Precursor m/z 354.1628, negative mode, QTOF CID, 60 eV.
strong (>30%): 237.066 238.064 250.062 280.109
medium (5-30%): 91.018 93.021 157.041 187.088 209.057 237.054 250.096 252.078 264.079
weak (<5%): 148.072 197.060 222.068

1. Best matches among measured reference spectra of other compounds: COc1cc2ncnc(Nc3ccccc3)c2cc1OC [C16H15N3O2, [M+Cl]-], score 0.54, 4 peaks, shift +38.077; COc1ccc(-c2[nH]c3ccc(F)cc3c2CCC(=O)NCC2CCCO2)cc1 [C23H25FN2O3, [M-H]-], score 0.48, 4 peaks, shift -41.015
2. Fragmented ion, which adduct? [M-H]-
3. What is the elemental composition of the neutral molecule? C20H22FN3O2
4. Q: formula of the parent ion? C20H21FN3O2-
5. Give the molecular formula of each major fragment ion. 280.109 C16H14N3O2-, 250.062 C14H8N3O2-, 238.064 C13H8N3O2-
6. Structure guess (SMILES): O=C(Nc1c(F)cccc1N1CCCC1)c1ccnc(OC2CCC2)c1
